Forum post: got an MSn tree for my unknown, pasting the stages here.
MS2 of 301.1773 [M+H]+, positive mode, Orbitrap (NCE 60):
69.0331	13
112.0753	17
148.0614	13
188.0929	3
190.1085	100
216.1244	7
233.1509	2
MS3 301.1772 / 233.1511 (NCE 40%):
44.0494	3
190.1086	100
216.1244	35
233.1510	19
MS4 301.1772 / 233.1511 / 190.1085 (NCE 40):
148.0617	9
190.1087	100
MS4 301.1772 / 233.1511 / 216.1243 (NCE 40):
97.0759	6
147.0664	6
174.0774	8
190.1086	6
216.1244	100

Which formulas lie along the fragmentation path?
C15H21N6O+, minus C4H4O gives C11H17N6+, minus C2H5N gives C9H12N5+
C15H21N6O+, minus C4H4O gives C11H17N6+, minus H3N gives C11H14N5+
formula: C15H20N6O
smiles: O=C(NCCn1ncc2c(N3CCCC3)ncnc21)C1CC1
